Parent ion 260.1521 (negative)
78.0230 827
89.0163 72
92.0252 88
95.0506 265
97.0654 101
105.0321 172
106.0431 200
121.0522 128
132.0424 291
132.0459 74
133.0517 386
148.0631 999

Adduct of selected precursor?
[M-H]-
Which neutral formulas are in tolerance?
C13H19N5O (+1.6 ppm), C10H20FN5O2 (-2.8 ppm), C13H27NS2 (+3.4 ppm), C11H24N3O2P (-4.7 ppm); 7 CHNOPSFCl formulas within 10 ppm
From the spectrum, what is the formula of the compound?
C13H19N5O
Which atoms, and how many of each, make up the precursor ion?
C13H18N5O-
Give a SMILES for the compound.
Cc1nnc2ccc(NCC3CCCCC3O)nn12
Which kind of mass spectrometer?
Bruker timsTOF Pro 2
Energy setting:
60 eV
Collision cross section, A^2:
165.9
